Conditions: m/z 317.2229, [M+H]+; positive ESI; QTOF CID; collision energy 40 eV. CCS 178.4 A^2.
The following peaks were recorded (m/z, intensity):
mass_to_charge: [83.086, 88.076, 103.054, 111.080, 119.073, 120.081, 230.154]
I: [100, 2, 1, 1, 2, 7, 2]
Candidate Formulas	C12H28N8S (-0.4 ppm), C19H28N2O2 (+1.7 ppm), C18H33ClO2 (-4.1 ppm); 12 CHNOPSFCl formulas within 10 ppm
Formula	C19H28N2O2
Smiles	CCC1(C(=O)NCC(c2ccccc2)N2CCOCC2)CCC1
